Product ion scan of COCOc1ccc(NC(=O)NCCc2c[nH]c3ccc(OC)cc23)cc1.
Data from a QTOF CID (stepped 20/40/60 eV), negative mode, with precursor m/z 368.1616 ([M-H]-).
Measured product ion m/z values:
107.038 (28, C6H5NO-), 144.045 (51, C9H6NO-), 152.072 (6, C8H10NO2-), 157.053 (3, C10H7NO-), 174.080 (66, C10H10N2O-), 189.103 (100, C11H13N2O-), 215.082 (6, C12H11N2O2-), 368.161 (17, C20H22N3O4-)
Collision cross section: 186.0
